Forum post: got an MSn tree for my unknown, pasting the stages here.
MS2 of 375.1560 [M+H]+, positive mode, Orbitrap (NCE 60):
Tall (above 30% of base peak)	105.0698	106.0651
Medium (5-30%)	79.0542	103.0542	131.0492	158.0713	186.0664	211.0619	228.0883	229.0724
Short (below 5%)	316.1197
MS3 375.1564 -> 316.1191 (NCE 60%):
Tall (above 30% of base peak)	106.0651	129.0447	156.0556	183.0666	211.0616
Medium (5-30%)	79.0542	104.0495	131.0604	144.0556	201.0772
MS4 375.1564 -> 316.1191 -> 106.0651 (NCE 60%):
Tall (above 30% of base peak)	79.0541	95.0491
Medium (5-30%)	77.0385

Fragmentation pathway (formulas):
C20H19N6O2+ -(C2H5NO)-> C18H14N5O+ -(C11H6N4O)-> C7H8N+
Which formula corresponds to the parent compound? C20H18N6O2
Molecular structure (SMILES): NC(=O)CC(Nc1nc2c(cnn2-c2ccccc2)c(=O)[nH]1)c1ccccc1
